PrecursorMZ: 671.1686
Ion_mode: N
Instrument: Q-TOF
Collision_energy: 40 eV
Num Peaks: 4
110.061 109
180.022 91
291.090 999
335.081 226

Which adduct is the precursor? [2M-H]-. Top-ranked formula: C16H17ClN2O4. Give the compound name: 1-[4-(4-chlorobenzoyl)piperazine-1-carbonyl]cyclopropane-1-carboxylic acid. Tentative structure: O=C(c1ccc(Cl)cc1)N1CCN(C(=O)C2(C(=O)O)CC2)CC1.
